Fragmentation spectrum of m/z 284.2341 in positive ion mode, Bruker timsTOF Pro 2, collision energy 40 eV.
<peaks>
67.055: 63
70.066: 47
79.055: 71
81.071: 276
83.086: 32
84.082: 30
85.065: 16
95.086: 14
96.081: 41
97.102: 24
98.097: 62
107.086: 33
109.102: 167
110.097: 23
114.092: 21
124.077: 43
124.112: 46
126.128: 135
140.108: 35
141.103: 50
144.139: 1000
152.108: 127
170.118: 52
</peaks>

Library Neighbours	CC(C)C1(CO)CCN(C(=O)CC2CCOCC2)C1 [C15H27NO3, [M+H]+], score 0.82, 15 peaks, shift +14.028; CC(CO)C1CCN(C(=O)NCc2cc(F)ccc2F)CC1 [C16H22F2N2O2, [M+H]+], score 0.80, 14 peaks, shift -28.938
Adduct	[M+H]+
Formula	C15H29N3O2
Smiles	C1CC(NC(=O)N2CCCC(CCO)CC2)CC1CN
